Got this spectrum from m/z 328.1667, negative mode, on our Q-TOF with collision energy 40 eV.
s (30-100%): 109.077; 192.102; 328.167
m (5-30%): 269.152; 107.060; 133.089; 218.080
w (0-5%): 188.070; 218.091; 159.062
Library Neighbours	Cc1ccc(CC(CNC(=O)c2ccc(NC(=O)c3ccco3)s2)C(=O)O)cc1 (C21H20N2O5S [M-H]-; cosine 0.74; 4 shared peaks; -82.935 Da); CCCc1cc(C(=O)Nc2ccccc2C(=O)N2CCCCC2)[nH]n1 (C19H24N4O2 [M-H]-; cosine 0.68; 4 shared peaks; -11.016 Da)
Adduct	[M-H]-
Neutral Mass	329.1739
Candidate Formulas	C18H23N3O3 (+0.1 ppm), C16H20FN7 (-7.4 ppm), C14H27N5S2 (+9.7 ppm); 35 CHNOPSFCl formulas within 10 ppm
Formula	C18H23N3O3
Smiles	c1(C)c(C(=O)Nc2cc(C(=O)OC)ccc2C(C)C)c(C)nn1C
